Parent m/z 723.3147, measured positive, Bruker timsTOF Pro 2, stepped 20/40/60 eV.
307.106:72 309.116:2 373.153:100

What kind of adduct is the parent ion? [2M+Na]+. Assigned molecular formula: C21H22N2O3. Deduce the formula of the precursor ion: C42H44N4NaO6+. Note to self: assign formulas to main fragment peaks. 373.153 C21H22N2NaO3+; 307.106 C16H16N2NaO3+. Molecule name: N-[6-(2-methoxy-4-methylphenoxy)pyridin-3-yl]bicyclo[2.2.1]hept-5-ene-2-carboxamide. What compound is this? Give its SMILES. COc1cc(C)ccc1Oc1ccc(NC(=O)C2CC3C=CC2C3)cn1.
